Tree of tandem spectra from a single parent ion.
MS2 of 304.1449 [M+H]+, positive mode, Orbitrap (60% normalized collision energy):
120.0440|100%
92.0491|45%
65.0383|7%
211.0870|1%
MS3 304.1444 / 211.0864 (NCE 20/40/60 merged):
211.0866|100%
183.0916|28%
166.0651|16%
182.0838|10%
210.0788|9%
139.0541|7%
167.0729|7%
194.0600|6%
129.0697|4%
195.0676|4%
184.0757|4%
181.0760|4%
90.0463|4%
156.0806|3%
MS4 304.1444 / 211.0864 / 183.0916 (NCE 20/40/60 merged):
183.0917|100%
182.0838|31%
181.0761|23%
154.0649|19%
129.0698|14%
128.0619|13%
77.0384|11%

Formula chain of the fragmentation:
C19H18N3O+, minus C6H7N gives C13H11N2O+, minus CO gives C12H11N2+
Formula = C19H17N3O
Name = 2-amino-N-(4-anilinophenyl)benzamide
Smiles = Nc1ccccc1C(=O)Nc1ccc(Nc2ccccc2)cc1
